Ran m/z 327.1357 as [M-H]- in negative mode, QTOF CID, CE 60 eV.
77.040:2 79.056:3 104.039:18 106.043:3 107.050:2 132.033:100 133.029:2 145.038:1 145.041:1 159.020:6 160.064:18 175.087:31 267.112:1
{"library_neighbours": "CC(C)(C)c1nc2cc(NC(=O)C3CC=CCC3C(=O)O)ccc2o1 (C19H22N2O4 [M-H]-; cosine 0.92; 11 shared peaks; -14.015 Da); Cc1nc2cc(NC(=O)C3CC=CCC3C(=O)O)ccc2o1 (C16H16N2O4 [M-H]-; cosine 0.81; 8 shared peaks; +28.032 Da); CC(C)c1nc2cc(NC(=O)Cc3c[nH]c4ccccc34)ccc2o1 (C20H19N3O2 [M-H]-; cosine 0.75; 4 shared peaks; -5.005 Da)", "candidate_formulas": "C18H20N2O4 (+2.0 ppm), C8H19ClF2N10 (-6.4 ppm), C12H29N2O2PS2 (+6.6 ppm); 50 CHNOPSFCl formulas within 10 ppm", "formula": "C18H20N2O4", "fragments": "175.087 C10H11N2O-, 132.033 C7H4N2O-, 104.039 C6H4N2-", "groups": "carboxylic acid; amide; benzene ring", "smiles": "CC(C)c1nc2cc(NC(=O)C3CC=CCC3C(=O)O)ccc2o1"}
